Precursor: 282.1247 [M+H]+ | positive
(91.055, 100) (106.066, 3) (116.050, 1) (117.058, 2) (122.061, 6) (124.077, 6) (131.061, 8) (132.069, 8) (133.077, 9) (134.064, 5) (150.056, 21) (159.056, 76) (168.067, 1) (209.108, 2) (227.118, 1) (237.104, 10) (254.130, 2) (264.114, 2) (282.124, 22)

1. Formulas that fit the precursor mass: C16H15N3O2 (+3.5 ppm), C8H19N5O4S (+5.9 ppm), C11H21FNO4P (-6.4 ppm), C11H16ClN7 (+6.6 ppm); 21 CHNOPSFCl formulas within 10 ppm
2. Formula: C16H15N3O2
3. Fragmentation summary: 159.056 C9H7N2O+; 133.077 C8H9N2+; 91.055 C7H7+
4. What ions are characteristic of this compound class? 91.055 = benzyl/tropylium
5. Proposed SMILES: c1(Cc2noc(-c3noc4c3CCCC4)n2)ccccc1
6. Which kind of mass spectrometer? Bruker timsTOF Pro 2
7. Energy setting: 20 eV
